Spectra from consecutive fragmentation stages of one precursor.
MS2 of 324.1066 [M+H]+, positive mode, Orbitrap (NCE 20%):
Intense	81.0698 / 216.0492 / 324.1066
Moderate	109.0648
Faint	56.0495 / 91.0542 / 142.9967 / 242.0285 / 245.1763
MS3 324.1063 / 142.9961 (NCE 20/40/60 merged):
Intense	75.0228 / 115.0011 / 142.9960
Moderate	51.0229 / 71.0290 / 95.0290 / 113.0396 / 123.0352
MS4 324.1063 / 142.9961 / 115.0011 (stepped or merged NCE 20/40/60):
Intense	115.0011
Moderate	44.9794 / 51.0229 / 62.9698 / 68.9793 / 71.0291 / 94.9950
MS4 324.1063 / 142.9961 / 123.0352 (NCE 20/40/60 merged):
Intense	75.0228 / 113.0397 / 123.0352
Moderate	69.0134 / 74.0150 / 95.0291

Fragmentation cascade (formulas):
C16H19FNO3S+, minus C10H15NO2 gives C6H4FOS+, minus CO gives C5H4FS+
formula	C16H18FNO3S
smiles	C1=CCC(C(=O)N2CC(S(=O)(=O)c3ccc(F)cc3)C2)CC1
